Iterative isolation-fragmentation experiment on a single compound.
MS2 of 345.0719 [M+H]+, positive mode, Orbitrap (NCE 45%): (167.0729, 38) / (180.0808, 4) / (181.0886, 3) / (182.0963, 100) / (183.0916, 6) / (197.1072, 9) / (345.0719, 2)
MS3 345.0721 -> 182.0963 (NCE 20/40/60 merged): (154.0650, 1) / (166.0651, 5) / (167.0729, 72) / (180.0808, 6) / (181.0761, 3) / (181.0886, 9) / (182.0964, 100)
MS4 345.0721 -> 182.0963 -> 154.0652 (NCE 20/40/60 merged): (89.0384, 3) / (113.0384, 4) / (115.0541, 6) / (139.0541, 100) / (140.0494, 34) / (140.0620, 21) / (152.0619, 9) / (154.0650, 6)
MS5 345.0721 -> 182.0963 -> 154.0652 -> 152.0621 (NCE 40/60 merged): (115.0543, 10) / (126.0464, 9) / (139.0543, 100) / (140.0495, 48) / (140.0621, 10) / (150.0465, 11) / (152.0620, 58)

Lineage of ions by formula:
C17H17N2O2S2+ -(C4H5NO2S2)-> C13H12N+ -(C2H4)-> C11H8N+
Based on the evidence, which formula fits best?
C17H16N2O2S2
Enter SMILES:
Cc1cccc(-c2ncccc2CNS(=O)(=O)c2cccs2)c1
Structure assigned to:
N-{[2-(3-METHYLPHENYL)PYRIDIN-3-YL]METHYL}THIOPHENE-2-SULFONAMIDE
